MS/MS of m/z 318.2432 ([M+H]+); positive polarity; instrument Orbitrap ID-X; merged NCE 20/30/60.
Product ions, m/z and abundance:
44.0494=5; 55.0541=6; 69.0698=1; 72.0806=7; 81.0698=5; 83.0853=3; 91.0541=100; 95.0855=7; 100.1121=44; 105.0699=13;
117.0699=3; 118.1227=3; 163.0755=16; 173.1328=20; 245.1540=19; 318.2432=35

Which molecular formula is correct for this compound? C20H31NO2. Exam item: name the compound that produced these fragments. drofenine. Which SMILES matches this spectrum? CCN(CC)CCOC(=O)C(c1ccccc1)C1CCCCC1.
